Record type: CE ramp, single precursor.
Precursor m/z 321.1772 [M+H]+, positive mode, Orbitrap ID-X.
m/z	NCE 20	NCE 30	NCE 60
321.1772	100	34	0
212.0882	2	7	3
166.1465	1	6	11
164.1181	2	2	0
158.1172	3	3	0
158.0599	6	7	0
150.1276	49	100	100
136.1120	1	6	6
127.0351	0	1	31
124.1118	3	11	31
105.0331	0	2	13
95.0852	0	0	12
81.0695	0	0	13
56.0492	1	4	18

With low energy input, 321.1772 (C18H23F2N2O+) is the prominent product ion; with high energy input, 150.1276 (C10H16N+) is.
FRAGMENTS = 166.1465 C10H18N2+; 150.1276 C10H16N+; 127.0351 C7H5F2+; 124.1118 C8H14N+; 95.0852 C7H11+; 81.0695 C6H9+; 56.0492 C3H6N+
FORMULA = C18H22F2N2O
SMILES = O=C(Cc1ccc(F)cc1F)N1CC(N2CC3CCCC3C2)C1
